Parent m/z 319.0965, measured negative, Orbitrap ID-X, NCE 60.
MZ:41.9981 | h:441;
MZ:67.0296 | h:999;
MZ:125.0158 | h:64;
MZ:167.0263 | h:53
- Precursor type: [M-H]-
- Which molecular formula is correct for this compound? C15H17ClN4O2
- Interpreted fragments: 125.0158 C7H6Cl-; 67.0296 C3H3N2-; 41.9981 CNO-
- What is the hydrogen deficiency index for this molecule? 9
- Detected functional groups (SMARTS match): amide, benzene ring, pyrazole, aryl chloride
- 2D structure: c1ccn(CC(C)(NC(=O)c2ccc(Cl)c(C)c2)C(N)=O)n1
